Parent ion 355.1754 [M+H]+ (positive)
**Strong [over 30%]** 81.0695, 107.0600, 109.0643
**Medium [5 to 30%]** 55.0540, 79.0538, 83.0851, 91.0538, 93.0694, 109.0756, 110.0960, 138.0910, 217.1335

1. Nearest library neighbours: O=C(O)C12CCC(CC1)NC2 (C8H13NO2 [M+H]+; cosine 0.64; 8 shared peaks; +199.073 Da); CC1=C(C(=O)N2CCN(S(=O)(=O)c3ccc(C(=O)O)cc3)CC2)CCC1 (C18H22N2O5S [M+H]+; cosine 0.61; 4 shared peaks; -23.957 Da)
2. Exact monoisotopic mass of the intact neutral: 354.1692
3. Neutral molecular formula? C19H22N4O3
4. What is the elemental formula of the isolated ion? C19H23N4O3+
5. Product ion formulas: 138.0910 C8H12NO+; 110.0960 C7H12N+; 109.0643 C7H9O+; 107.0600 C6H7N2+; 91.0538 C7H7+; 83.0851 C6H11+; 81.0695 C6H9+; 55.0540 C4H7+
6. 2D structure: Cc1oncc1C(=O)Nc1ccc(NC(=O)C2CC23CCNCC3)cc1
7. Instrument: Orbitrap ID-X
8. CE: 60% (normalized)
